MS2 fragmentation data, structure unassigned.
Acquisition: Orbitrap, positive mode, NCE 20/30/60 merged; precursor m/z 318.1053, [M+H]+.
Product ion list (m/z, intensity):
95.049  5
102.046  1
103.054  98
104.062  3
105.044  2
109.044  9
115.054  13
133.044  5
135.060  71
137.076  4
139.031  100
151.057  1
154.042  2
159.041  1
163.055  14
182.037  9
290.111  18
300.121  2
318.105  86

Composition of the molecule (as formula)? C18H17ClFNO. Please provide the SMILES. c1(Cl)ccc(CCNC(=O)C2(c3ccc(F)cc3)CC2)cc1.
